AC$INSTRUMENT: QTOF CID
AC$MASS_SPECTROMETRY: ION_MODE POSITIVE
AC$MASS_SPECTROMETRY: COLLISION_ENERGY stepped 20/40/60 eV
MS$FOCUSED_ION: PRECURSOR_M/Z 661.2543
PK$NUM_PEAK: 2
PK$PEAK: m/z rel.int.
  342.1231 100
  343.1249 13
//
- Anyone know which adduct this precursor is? [2M+Na]+
- What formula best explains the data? C19H17N3O2
